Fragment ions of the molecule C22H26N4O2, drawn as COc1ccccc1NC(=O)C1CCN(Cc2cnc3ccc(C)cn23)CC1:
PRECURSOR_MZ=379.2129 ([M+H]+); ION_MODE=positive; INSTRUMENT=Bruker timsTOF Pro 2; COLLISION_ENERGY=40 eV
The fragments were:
**+++ 30-100%** 145.077
**++ 5-30%** 247.145 133.076
**+ 0-5%** 204.103 96.081
